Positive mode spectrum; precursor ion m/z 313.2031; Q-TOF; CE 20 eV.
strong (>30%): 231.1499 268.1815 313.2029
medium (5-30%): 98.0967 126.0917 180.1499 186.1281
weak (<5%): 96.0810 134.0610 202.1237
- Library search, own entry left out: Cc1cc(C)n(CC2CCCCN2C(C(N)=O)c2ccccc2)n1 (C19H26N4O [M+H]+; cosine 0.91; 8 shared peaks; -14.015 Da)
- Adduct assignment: [M+H]+
- Which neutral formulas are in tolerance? C10H26ClFN8 (+1.7 ppm), C18H24N4O (+2.6 ppm), C8H25FN10S (-3.3 ppm), C12H26F2N4O3 (-4.7 ppm), C11H21FN10 (+7.5 ppm); 19 CHNOPSFCl formulas within 10 ppm
- Which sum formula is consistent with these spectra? C18H24N4O
- What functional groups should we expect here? amide; tertiary amine; benzene ring; piperidine; pyrazole
- Identify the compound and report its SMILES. Cc1cnn(CC2CCCCN2C(C(N)=O)c2ccccc2)c1
- Identify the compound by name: 2-{2-[(4-methyl-1H-pyrazol-1-yl)methyl]piperidin-1-yl}-2-phenylacetamide
